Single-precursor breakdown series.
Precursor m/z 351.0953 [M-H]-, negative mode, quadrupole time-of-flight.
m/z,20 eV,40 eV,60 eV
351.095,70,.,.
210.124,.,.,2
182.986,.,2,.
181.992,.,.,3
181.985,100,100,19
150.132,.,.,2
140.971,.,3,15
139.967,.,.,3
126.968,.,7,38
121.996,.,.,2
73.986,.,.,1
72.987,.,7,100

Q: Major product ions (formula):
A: 181.985 C6H4N3S2-
Q: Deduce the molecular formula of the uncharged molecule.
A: C15H20N4O2S2
Q: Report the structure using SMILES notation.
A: CCOC1CC(CCNC(=O)Nc2nnc(-c3ccsc3)s2)C1
